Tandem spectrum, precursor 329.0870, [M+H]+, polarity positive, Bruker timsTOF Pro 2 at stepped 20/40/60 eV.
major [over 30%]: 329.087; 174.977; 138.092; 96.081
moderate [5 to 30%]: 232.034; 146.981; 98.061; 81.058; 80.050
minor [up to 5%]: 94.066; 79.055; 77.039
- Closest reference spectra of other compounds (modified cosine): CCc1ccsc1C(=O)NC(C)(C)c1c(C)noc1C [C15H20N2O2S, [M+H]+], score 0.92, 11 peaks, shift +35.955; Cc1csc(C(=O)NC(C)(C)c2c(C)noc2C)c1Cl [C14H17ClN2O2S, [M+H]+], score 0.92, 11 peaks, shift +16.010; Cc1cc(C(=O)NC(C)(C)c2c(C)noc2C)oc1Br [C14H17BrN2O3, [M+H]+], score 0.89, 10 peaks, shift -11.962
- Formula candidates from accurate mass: C11H16F3N2O4P (-0.8 ppm), C15H15ClF2N2O2 (+2.2 ppm), C9H16F4O8 (+4.9 ppm), C10H12N6O7 (+9.1 ppm); 83 CHNOPSFCl formulas within 10 ppm
- Give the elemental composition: C15H15ClF2N2O2
- Determine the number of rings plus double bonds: 8
- Groups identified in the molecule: amide, benzene ring, aryl fluoride, aryl chloride
- Name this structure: 4-chloro-N-[2-(3,5-dimethyl-1,2-oxazol-4-yl)propan-2-yl]-2,3-difluorobenzamide
- Proposed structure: Cc1noc(C)c1C(C)(C)NC(=O)c1ccc(Cl)c(F)c1F
